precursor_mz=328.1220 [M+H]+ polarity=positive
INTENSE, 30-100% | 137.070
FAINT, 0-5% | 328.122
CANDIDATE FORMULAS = C8H18F5N5OS (-1.5 ppm), C10H20Cl2FN7 (+1.8 ppm), C16H17N5OS (-2.0 ppm), C13H23F2NO2S2 (+2.7 ppm), C16H14FN5O2 (+4.8 ppm); 23 CHNOPSFCl formulas within 5 ppm
FORMULA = C16H17N5OS
SMILES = Cc1nn(C)c(C)c1C(=O)NCc1nccnc1-c1ccsc1
INSTRUMENT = Orbitrap ID-X
COLLISION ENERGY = 20% (normalized)
